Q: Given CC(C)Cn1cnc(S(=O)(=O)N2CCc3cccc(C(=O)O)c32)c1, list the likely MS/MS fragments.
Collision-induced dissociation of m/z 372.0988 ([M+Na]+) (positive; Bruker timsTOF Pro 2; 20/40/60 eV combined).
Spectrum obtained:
{"mz_values": [146.0634, 147.0903, 184.0382, 185.0449, 211.0476, 211.0536, 328.1080, 372.0997], "intensity_values": [44, 305, 426, 638, 24, 99, 390, 1000]}
CCS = 183.0
